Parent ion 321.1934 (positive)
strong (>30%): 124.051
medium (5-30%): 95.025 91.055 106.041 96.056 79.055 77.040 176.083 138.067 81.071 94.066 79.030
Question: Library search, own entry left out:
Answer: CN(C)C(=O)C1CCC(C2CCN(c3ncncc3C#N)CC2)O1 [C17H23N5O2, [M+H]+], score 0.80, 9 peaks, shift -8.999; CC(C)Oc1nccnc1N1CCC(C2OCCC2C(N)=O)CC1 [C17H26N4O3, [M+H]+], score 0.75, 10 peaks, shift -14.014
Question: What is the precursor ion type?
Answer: [M+H]+
Question: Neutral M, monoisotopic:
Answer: 320.1848
Question: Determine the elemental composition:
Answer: C16H24N4O3
Question: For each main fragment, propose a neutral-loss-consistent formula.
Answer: 124.051 C5H6N3O+, 106.041 C5H4N3+, 96.056 C4H6N3+, 95.025 C4H3N2O+, 91.055 C7H7+
Question: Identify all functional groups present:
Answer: amide, piperidine
Question: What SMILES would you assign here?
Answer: C1CC(C(N)=O)C(C2CCN(c3cncc(OCC)n3)CC2)O1
Question: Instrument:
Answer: Bruker timsTOF Pro 2
Question: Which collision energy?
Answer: 60 eV
